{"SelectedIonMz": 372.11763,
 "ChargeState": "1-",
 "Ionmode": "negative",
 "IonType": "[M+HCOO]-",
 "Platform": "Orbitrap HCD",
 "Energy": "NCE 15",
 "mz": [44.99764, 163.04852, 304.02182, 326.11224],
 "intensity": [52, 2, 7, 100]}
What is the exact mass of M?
327.1195
Precursor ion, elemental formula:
C16H17F3N3O4-
Which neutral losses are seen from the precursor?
CH2O2 (formic acid from the adduct) to 326.11224
Candidate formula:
C15H16F3N3O2
In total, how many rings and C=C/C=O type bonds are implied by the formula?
8
Compound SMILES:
n1(CC(=O)NCc2ccc(OC)cc2)nc(C(F)(F)F)cc1C
Putative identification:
N-(4-methoxybenzyl)-2-[5-methyl-3-(trifluoromethyl)-1H-pyrazol-1-yl]acetamide
